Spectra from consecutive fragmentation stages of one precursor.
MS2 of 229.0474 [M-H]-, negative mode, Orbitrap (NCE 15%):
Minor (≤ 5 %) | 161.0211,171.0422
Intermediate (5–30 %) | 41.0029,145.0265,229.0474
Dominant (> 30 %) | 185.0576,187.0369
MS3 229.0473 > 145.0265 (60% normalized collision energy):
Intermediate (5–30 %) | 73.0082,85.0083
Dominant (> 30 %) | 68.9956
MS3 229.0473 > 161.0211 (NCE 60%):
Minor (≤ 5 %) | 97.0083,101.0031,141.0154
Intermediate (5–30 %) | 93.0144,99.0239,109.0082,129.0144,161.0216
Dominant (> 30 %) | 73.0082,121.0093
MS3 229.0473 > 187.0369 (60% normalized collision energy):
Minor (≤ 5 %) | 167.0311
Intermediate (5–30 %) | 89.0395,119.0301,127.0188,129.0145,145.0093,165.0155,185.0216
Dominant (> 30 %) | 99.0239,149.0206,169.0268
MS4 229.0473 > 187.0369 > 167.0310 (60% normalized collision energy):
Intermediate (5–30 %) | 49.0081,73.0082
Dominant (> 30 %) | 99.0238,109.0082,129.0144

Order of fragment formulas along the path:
C11H8F3O2- -(C4H4O2)-> C7H4F3-
C11H8F3O2- -(CH5FO2)-> C10H3F2-
C11H8F3O2- -(C2H2O)-> C9H6F3O- -(FH)-> C9H5F2O-
FORMULA	C11H9F3O2
SMILES	O=C(O)C1(c2cccc(C(F)(F)F)c2)CC1
